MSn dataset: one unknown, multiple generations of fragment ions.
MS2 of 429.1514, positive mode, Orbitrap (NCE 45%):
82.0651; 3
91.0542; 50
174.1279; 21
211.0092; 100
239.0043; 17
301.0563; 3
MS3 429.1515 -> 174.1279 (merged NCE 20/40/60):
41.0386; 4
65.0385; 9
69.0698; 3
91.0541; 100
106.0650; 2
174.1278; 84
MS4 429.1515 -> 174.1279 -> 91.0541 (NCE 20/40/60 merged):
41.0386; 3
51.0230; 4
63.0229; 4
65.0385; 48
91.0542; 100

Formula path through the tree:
C22H26ClN4OS+ -(C10H10ClN3OS)-> C12H16N+ -(C5H9N)-> C7H7+
Precursor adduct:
[M+H]+
Q: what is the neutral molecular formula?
C22H25ClN4OS
Please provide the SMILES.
CN(CC(=O)NC1CCN(Cc2ccccc2)CC1)c1nc2c(Cl)cccc2s1
